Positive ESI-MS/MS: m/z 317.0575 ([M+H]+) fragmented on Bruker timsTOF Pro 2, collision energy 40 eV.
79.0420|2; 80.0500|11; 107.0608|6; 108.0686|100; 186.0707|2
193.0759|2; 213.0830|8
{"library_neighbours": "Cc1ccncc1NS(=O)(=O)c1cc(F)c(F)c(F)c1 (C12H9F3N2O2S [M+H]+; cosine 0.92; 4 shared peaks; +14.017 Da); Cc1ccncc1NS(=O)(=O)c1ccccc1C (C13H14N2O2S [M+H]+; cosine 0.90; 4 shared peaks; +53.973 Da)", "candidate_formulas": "C15H9FN2O5 (+2.1 ppm), C13H11F3N2O2S (+2.8 ppm), C9H18FN2O3PS2 (+6.9 ppm), C11H18Cl2O6 (+6.9 ppm), C10H18ClO7P (+7.5 ppm); 82 CHNOPSFCl formulas within 10 ppm", "formula": "C13H11F3N2O2S", "fragments": "108.0686 C6H8N2+, 107.0608 C6H7N2+, 80.0500 C5H6N+", "smiles": "Cc1ccncc1NS(=O)(=O)c1ccccc1C(F)(F)F"}
